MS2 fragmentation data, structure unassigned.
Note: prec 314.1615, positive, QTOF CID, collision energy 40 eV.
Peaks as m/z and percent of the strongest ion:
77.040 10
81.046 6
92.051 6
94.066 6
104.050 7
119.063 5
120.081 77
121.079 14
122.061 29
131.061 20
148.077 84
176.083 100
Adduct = [M+H]+
Formula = C16H19N5O2
Smiles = COc1cccc(CNC(=O)c2ccc(N3CCCC3)nn2)n1
